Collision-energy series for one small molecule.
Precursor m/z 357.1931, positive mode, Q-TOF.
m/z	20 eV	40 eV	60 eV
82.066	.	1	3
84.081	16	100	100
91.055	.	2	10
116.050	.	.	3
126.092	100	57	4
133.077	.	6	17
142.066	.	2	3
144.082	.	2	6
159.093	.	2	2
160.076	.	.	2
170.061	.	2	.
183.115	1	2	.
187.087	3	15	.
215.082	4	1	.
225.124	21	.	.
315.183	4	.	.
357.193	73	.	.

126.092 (C7H12NO+) dominates at low energy and 84.081 (C5H10N+) at high energy.
Q: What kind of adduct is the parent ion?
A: [M+H]+
Q: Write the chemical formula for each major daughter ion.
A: 187.087 C11H11N2O+; 133.077 C8H9N2+; 126.092 C7H12NO+; 91.055 C7H7+; 84.081 C5H10N+
Q: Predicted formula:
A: C19H24N4O3
Q: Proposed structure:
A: CC(=O)N1CCC(NC(=O)CCc2nc(-c3ccc(C)cc3)no2)CC1
Q: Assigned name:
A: N-(1-acetylpiperidin-4-yl)-3-[3-(4-methylphenyl)-1,2,4-oxadiazol-5-yl]propanamide
